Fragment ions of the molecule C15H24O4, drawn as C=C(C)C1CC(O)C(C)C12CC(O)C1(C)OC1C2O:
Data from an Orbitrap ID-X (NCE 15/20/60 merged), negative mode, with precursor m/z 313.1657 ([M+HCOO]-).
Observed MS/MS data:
**tall (30-100%)** 44.9978
**medium (5-30%)** 249.1485	267.1587
**short (0-5%)** 122.0372	313.1642
